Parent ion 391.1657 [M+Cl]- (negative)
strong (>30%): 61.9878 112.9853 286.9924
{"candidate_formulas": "C15H33O7P (-0.3 ppm), C18H24N6O2 (+0.6 ppm), C23H26F2O (+3.2 ppm); 24 CHNOPSFCl formulas within 5 ppm", "formula": "C18H24N6O2", "smiles": "NC(=O)CCN(Cc1ccccc1)C(=O)c1cn(C2CCNCC2)nn1", "instrument": "Orbitrap ID-X", "collision_energy": "20% (normalized)"}
